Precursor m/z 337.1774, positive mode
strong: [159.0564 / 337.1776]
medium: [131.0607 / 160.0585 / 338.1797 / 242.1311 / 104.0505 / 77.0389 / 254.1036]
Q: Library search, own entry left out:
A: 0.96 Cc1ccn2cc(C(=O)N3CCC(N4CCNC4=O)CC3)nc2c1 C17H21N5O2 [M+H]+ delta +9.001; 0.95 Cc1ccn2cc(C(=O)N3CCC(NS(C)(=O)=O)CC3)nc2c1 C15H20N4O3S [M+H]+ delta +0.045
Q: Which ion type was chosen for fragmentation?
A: [M+H]+
Q: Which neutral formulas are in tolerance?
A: C10H22ClFN10 (-0.1 ppm), C18H20N6O (+0.8 ppm), C17H24F4O2 (-3.3 ppm); 42 CHNOPSFCl formulas within 10 ppm
Q: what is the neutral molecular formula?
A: C18H20N6O
Q: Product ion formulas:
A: 242.1311 C14H16N3O+; 159.0564 C9H7N2O+; 131.0607 C8H7N2+
Q: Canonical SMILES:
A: Cc1ccn2cc(C(=O)N3CCC(Nc4cccnn4)CC3)nc2c1
Q: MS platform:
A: Bruker timsTOF Pro 2
Q: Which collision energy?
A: 20/40/60 eV combined
Q: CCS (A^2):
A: 177.1
